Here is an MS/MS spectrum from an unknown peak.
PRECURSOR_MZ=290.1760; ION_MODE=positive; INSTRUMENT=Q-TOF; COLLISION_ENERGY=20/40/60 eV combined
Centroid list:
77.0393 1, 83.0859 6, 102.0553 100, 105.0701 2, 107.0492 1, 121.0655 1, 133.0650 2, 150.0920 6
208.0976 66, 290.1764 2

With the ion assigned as [M+H]+, the free molecule has mass 290.1760 - 1.0073 = 289.1687.
How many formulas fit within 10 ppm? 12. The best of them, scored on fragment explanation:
C14H24FNO4 -0.7 ppm, 57%
C17H23NO3 +3.2 ppm, 99%
C11H24N5O2P +6.8 ppm, 64%
C10H20FN7O2 +8.6 ppm, 63%
Formula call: C17H23NO3 | +3.2 ppm | RDBE 7
The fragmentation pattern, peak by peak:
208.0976 C11H14NO3+, loss of C6H10
150.0920 C9H12NO+, loss of C8H12O2
102.0553 C4H8NO2+, loss of C13H16O
83.0859 C6H11+, loss of C11H13NO3
Compound: O=C(COC1CCCCC1)N1CCOc2ccccc2C1; Formula: C17H23NO3
